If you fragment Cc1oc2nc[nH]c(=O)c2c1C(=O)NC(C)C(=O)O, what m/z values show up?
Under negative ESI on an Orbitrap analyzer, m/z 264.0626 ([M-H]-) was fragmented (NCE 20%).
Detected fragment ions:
strong (>30%): 264.0619 [C11H10N3O5-] 220.0721 [C10H10N3O3-]
medium (5-30%): 175.0143 [C8H3N2O3-]
weak (<5%): 192.0408 [C8H6N3O3-] 193.0247 149.0350 [C7H5N2O2-] 202.0615 [C10H8N3O2-]
